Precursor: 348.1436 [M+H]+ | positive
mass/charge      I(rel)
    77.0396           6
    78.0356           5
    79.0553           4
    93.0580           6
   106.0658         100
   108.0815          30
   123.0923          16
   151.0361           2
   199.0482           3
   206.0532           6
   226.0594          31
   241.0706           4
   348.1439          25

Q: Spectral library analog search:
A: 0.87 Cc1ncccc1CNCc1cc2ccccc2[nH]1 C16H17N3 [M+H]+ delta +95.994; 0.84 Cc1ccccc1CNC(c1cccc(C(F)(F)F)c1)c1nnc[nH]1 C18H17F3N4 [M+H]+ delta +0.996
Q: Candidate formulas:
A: C17H16F3N5 (+1.6 ppm), C19H22FNO2S (+2.3 ppm), C19H17N5O2 (-5.5 ppm), C22H21NOS (+5.6 ppm), C12H23F2NO8 (-8.2 ppm); 67 CHNOPSFCl formulas within 10 ppm
Q: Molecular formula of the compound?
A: C17H16F3N5
Q: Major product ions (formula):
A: 226.0594 C10H7F3N3+; 206.0532 C10H6F2N3+; 123.0923 C7H11N2+; 108.0815 C7H10N+; 106.0658 C7H8N+; 79.0553 C6H7+; 78.0356 C5H4N+; 77.0396 C6H5+
Q: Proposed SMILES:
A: Cc1ncccc1CNC(c1cccc(C(F)(F)F)c1)c1nnc[nH]1
Q: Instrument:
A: Bruker timsTOF Pro 2
Q: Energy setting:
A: stepped 20/40/60 eV
Q: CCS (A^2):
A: 171.8
